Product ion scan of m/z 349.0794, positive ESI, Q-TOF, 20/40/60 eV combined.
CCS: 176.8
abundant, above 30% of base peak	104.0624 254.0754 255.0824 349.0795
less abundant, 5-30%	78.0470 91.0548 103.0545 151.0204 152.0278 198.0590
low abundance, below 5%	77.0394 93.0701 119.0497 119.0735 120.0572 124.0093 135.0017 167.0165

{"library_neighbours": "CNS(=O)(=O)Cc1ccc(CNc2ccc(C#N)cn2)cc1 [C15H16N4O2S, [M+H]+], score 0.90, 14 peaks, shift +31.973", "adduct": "[M+H]+", "formula": "C15H16N4O2S2", "precursor_ion": "C15H17N4O2S2+", "groups": "sulfonamide, benzene ring, thiophene, pyrimidine", "smiles": "CNS(=O)(=O)Cc1ccc(CNc2ncnc3ccsc23)cc1", "name": "N-methyl-1-{4-[({thieno[3,2-d]pyrimidin-4-yl}amino)methyl]phenyl}methanesulfonamide"}
